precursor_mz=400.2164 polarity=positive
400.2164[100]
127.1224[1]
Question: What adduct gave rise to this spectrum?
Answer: [M+H]+
Question: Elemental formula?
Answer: C21H29N5OS
Question: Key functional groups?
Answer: tertiary amine, pyridine, piperidine, piperazine, thiazole, alkyne
Question: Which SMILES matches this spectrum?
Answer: CCN1CCN(CC#CCOC2CCN(c3nc4cnccc4s3)CC2)CC1
Question: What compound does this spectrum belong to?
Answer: 1-ethyl-4-{4-[(1-{[1,3]thiazolo[4,5-c]pyridin-2-yl}piperidin-4-yl)oxy]but-2-yn-1-yl}piperazine
Question: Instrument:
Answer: Orbitrap ID-X
Question: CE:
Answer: NCE 20%
